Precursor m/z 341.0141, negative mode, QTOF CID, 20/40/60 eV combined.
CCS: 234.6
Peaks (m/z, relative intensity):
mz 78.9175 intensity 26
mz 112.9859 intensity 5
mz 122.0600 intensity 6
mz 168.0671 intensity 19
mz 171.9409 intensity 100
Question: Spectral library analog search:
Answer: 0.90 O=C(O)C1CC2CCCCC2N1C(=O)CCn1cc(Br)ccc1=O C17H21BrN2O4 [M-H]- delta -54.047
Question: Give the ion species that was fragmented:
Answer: [M-H]-
Question: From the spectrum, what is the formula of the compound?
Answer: C13H15BrN2O4
Question: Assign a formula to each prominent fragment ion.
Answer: 171.9409 C5H3BrNO-; 168.0671 C8H10NO3-; 78.9175 Br-
Question: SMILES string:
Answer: O=C(O)C1CCCN1C(=O)CCn1cc(Br)ccc1=O
